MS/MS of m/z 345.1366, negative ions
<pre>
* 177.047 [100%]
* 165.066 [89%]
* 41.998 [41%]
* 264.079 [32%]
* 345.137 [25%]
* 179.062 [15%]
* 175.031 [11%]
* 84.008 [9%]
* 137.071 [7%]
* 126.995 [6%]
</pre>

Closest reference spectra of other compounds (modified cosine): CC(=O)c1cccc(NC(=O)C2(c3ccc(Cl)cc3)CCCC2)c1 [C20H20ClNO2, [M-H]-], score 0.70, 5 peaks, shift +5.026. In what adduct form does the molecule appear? [M-H]-. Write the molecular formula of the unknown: C19H23ClN2O2. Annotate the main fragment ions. 264.079 C14H15ClNO2-, 177.047 C11H10Cl-, 165.066 C8H9N2O2-, 137.071 C7H9N2O-, 84.008 C3H2NO2-, 41.998 CNO-. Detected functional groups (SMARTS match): amide; alcohol; benzene ring; aryl chloride. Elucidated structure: Cn1cccc1C(O)CNC(=O)C1(c2ccc(Cl)cc2)CCCC1. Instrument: Orbitrap ID-X. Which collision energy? NCE 30.
